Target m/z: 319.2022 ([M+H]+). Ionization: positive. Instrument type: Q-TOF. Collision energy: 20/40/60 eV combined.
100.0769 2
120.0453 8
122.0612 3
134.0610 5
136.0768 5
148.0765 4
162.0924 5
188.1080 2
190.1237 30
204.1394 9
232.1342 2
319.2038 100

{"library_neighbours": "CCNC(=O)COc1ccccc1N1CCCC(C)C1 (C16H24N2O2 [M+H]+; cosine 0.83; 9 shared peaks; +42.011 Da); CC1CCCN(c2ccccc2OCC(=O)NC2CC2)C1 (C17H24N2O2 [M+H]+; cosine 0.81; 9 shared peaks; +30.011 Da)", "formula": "C18H26N2O3", "fragments": "204.1394 C13H18NO+; 190.1237 C12H16NO+; 162.0924 C10H12NO+; 136.0768 C8H10NO+; 120.0453 C7H6NO+", "groups": "amide; aniline nitrogen; benzene ring; piperidine; morpholine", "smiles": "CC1CCCN(c2ccccc2OCC(=O)N2CCOCC2)C1"}
